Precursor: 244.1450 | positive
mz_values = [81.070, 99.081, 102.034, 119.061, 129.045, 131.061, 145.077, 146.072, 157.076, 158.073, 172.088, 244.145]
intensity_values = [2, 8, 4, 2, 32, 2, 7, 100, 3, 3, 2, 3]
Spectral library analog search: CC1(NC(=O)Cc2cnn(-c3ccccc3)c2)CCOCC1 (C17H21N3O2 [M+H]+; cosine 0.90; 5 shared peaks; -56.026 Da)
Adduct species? [M+H]+
Q: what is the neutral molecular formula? C14H17N3O
Calculated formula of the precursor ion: C14H18N3O+
Give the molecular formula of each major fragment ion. 146.072 C8H8N3+; 129.045 C8H5N2+; 99.081 C6H11O+
Report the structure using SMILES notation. CC(Nc1ncnc2ccccc12)C1CCCO1
Which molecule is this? N-[1-(oxolan-2-yl)ethyl]quinazolin-4-amine
Which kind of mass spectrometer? Bruker timsTOF Pro 2
Collision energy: 40 eV
CCS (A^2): 156.3
